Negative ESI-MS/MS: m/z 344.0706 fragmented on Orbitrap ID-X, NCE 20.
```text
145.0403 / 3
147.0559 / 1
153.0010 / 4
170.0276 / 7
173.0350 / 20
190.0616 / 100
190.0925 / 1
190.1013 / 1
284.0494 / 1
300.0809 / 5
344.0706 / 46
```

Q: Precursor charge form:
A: [M-H]-
Q: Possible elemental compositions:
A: C11H22Cl2N3O3P (+0.8 ppm), C16H15N3O4S (-1.3 ppm), C13H16FN3O5S (-4.6 ppm); 46 CHNOPSFCl formulas within 5 ppm
Q: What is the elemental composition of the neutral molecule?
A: C16H15N3O4S
Q: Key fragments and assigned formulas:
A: 300.0809 C15H14N3O2S-, 190.0616 C9H8N3O2-, 173.0350 C9H5N2O2-, 170.0276 C7H8NO2S-, 153.0010 C7H5O2S-
Q: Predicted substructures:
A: carboxylic acid, amide, benzene ring, thiophene, imidazole
Q: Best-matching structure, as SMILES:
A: O=C(O)CC(NC(=O)Cn1c(=O)[nH]c2ccccc21)c1cccs1
